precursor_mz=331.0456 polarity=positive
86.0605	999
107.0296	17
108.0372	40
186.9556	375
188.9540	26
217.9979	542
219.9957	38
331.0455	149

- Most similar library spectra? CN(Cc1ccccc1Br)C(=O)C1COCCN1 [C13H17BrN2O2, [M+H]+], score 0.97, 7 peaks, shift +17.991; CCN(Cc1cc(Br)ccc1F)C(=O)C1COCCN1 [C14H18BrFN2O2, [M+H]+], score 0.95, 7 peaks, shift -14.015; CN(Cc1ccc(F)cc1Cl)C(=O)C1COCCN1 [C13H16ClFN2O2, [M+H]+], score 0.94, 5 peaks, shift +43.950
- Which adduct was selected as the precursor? [M+H]+
- Proposed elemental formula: C13H16BrFN2O2
- Assigned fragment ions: 217.9979 C8H10BrFN+; 186.9556 C7H5BrF+; 86.0605 C4H8NO+
- Structure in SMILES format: CN(Cc1cc(Br)ccc1F)C(=O)C1COCCN1
- Instrument: Bruker timsTOF Pro 2
- CE: stepped 20/40/60 eV
- Collision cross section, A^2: 169.0
